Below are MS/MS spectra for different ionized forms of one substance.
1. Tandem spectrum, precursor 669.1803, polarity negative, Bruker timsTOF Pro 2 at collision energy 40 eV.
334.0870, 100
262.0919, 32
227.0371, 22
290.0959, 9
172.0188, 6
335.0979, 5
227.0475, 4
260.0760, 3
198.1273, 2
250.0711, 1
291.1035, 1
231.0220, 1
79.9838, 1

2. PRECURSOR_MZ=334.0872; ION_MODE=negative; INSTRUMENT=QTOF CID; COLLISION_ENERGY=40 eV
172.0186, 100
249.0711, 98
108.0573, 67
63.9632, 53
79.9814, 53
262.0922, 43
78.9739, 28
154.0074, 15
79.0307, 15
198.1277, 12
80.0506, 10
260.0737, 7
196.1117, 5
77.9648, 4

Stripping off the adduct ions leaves 335.0938 from 669.1803 as [2M-H]-; 335.0945 from 334.0872 as [M-H]-.
Formula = C15H17N3O4S
Fragments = from the [M-H]- precursor, 172.0186 C5H6N3O2S-; 108.0573 C5H6N3-; 79.9814 H2NO2S-; 78.9739 HNO2S-; 63.9632 O2S-
Smiles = CC(C)c1ccc(C(=O)O)cc1S(=O)(=O)NCc1cccnn1
Name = 4-(propan-2-yl)-3-{[(pyridazin-3-yl)methyl]sulfamoyl}benzoic acid
